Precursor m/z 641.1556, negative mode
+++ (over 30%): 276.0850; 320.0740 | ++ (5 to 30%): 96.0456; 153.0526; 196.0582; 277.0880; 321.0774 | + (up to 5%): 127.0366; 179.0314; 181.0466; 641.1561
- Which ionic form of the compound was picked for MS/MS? [2M-H]-
- MolecularFormula: C16H13F2NO4
- Write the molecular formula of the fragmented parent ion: C32H25F4N2O8-
- Propose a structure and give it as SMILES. O=C(O)c1ccc(CNC(=O)C2CC2c2ccc(F)c(F)c2)o1
- Instrument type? Bruker timsTOF Pro 2
- Energy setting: 20/40/60 eV combined
- CCS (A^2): 247.1
